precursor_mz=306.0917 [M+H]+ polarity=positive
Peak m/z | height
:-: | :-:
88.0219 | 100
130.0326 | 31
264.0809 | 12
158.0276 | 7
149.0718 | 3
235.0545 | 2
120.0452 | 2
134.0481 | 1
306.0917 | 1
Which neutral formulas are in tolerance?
C9H18F2NO6P (+1.5 ppm), C14H12F5NO (+1.7 ppm), C14H15N3O3S (+3.3 ppm), C9H22Cl2N3O2P (+5.8 ppm); 54 CHNOPSFCl formulas within 10 ppm
Neutral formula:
C14H15N3O3S
Peak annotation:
264.0809 C12H14N3O2S+; 130.0326 C5H8NOS+; 88.0219 C3H6NS+
Unsaturation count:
9
Structural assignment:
COc1ccccc1-c1noc(C2CSCN2C(C)=O)n1
Molecule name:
1-{4-[3-(2-methoxyphenyl)-1,2,4-oxadiazol-5-yl]-1,3-thiazolidin-3-yl}ethan-1-one
Which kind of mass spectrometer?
Bruker timsTOF Pro 2
Which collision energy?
20/40/60 eV combined
